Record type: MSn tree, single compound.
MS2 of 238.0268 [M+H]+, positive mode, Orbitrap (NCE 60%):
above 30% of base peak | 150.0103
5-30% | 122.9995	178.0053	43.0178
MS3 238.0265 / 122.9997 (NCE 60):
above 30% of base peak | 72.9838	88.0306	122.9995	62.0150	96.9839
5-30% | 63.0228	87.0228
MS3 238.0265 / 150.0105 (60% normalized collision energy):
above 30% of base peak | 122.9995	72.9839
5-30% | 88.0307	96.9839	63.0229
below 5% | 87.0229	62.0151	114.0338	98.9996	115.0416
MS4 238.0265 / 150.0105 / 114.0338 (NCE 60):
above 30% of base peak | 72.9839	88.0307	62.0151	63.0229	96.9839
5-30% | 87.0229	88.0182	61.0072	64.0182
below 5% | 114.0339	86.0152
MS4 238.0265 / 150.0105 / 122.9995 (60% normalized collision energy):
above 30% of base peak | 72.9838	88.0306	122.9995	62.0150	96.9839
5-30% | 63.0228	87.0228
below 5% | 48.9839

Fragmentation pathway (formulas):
C11H9ClNO3+, minus C3H4O3 gives C8H5ClN+, minus ClH gives C8H4N+
C11H9ClNO3+, minus C3H4O3 gives C8H5ClN+, minus CHN gives C7H4Cl+
formula: C11H8ClNO3
smiles: Cc1oc(-c2ccc(Cl)cc2)nc1C(=O)O
